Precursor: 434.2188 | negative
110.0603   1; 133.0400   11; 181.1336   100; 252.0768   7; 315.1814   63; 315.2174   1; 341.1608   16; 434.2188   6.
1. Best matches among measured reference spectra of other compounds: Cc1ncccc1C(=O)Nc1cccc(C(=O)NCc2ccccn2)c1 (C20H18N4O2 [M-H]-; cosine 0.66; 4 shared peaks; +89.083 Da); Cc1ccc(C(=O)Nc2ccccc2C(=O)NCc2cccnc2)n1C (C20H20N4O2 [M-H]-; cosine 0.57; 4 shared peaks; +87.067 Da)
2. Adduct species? [M-H]-
3. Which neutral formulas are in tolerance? C24H29N5O3 (-2.2 ppm), C16H36ClF2N5O2S (+3.3 ppm), C15H36F2N5O3PS (+3.7 ppm), C17H35F2NO9 (-4.4 ppm), C16H30FN7O6 (+4.4 ppm); 48 CHNOPSFCl formulas within 5 ppm
4. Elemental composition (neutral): C24H29N5O3
5. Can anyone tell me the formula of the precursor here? C24H28N5O3-
6. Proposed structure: N(C(=O)N1CCCC(C(=O)NCC2CC2)C1)c1ccc(NC(=O)Nc2ccccc2)cc1
7. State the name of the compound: N3-(CYCLOPROPYLMETHYL)-N1-{4-[(PHENYLCARBAMOYL)AMINO]PHENYL}PIPERIDINE-1,3-DICARBOXAMIDE
8. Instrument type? Orbitrap ID-X
9. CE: 20% (normalized)
